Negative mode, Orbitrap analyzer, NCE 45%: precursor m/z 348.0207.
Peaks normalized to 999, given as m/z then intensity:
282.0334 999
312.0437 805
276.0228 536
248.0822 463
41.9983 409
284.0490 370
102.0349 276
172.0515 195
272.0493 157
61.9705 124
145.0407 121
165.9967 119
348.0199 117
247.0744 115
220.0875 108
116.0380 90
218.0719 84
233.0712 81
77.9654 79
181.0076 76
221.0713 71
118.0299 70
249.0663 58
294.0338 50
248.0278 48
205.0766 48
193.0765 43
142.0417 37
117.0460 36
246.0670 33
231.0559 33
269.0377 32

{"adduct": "[M-H]-", "formula": "C15H12ClN3O3S", "smiles": "O=C(CCl)Nc1cccc(NC2=NS(=O)(=O)c3ccccc32)c1"}
